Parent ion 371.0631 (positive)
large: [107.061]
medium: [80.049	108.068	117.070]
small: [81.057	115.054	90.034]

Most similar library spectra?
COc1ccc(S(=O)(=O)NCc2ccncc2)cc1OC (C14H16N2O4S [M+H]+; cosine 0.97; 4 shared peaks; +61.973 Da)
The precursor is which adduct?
[M+H]+
Possible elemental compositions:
C16H16ClFN2O3S (+1.1 ppm), C10H20F2O8S2 (-2.5 ppm), C11H8F2N8O5 (-7.4 ppm), C14H20Cl2O7 (-7.5 ppm); 183 CHNOPSFCl formulas within 10 ppm
Give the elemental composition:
C16H16ClFN2O3S
Annotate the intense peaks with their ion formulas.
107.061 C6H7N2+
How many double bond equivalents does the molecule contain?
9
Give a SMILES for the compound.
CC(C)C(=O)Nc1ccc(NS(=O)(=O)c2ccc(F)c(Cl)c2)cc1
Instrument:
Bruker timsTOF Pro 2
Which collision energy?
60 eV
Collision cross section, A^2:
190.8
